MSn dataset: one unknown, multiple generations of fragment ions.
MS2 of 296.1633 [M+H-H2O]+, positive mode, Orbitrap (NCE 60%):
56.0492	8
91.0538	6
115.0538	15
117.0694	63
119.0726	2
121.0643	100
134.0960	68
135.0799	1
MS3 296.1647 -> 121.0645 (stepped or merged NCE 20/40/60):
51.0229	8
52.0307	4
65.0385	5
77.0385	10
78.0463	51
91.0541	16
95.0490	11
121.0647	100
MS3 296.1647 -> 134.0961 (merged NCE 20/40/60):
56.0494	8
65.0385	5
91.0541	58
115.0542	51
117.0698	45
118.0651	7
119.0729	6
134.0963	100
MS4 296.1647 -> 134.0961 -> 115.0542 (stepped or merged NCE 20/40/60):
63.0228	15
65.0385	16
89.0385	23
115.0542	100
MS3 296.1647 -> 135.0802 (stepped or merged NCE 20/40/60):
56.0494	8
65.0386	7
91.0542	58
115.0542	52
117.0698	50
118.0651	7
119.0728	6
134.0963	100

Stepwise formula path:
C19H22NO2+ -(C11H13NO)-> C8H9O+
C19H22NO2+ -(C10H10O2)-> C9H12N+ -(H5N)-> C9H7+
C19H22NO2+ -(C10H11NO)-> C9H11O+
1. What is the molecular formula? C19H23NO3
2. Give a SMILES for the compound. COc1ccc(CCC(=O)NCC(C)(O)c2ccccc2)cc1
